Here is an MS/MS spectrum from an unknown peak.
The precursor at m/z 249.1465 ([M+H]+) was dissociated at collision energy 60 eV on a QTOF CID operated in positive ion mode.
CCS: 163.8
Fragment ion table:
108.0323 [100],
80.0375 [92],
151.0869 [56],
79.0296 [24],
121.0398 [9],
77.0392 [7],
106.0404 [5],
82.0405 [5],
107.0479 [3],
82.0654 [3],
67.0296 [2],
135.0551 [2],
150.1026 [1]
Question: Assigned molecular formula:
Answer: C11H16N6O
Question: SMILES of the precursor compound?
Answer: CC(C)Cc1cc(C(=O)NCc2nnc[nH]2)[nH]n1
